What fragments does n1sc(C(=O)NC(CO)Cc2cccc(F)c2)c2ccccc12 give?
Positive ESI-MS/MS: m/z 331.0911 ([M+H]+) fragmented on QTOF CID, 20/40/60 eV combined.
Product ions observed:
Dominant: 136.022 162.001 331.091
Intermediate: 109.011 109.045 134.006 135.061 152.087
CCS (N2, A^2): 173.3
